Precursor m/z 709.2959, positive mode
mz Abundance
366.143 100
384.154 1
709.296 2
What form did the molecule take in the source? [2M+Na]+
What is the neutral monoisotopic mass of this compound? 343.1532
Candidate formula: C18H21N3O4
Which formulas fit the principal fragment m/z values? 366.143 C18H21N3NaO4+
Instrument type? Bruker timsTOF Pro 2
Energy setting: 20/40/60 eV combined
CCS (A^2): 264.6
